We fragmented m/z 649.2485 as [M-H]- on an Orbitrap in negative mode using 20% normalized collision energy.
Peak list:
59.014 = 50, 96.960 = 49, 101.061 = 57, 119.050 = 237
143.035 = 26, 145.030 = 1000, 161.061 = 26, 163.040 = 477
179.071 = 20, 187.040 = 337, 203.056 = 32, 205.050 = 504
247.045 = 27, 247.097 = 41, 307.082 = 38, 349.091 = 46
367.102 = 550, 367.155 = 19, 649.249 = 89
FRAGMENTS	367.102 C17H19O9-; 205.050 C11H9O4-; 187.040 C11H7O3-; 163.040 C9H7O3-; 145.030 C9H5O2-; 119.050 C8H7O-; 101.061 C5H9O2-; 59.014 C2H3O2-
FORMULA	C32H42O14
CLASS	Prenol lipids / Terpene glycosides
SMILES	CC(=O)OCC1(O)CCC2C(COC3OC(CO)C(O)C(O)C3OC(=O)C=Cc3ccc(O)cc3)=COC(OC(=O)CC(C)C)C21
